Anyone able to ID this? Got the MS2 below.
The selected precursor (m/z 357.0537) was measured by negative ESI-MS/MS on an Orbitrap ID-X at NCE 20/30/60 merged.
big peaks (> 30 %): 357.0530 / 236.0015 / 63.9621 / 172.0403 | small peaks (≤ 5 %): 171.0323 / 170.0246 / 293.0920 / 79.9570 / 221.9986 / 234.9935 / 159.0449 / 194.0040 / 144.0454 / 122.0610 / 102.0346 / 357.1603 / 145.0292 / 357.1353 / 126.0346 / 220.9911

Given [M-H]-, one obtains M = 357.0537 + 1.0073 = 358.0610 Da.
The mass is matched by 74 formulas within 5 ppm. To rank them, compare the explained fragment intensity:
C17H14N2O5S -3.8 ppm, 99%
C11H15N6O4PS -0.9 ppm, 98%
C12H15ClN6O3S -1.4 ppm, 98%
Coverage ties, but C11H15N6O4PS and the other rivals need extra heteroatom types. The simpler C17H14N2O5S is right (-3.8 ppm; RDBE 12).
Reading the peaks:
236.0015 C10H6NO4S-, loss of C7H7NO
63.9621 O2S-, loss of C17H13N2O3
Best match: Calmagite (C17H14N2O5S), SMILES c1(O)cc(S(=O)(=O)O)c2ccccc2c1N=Nc1cc(C)ccc1O
Ontology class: Naphthalenes / Naphthalene sulfonic acids and derivatives
